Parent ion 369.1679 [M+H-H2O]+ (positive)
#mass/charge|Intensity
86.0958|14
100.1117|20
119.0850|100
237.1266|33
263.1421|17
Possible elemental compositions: C16H31ClO8 (+1.1 ppm), C20H25F3O4 (+1.8 ppm), C17H30Cl2F2N2O (+2.2 ppm), C17H27ClN4O4 (-2.3 ppm), C22H26O6 (-4.5 ppm); 46 CHNOPSFCl formulas within 5 ppm. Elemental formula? C22H26O6. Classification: Organoheterocyclic compounds / Isocoumarans. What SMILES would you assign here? CCc1ccc(Cc2ccc3c(c2)C2(OC3)OC(CO)C(O)C(O)C2O)cc1. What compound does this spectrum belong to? Tofogliflozin. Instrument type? Orbitrap ID-X. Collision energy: 30% (normalized).
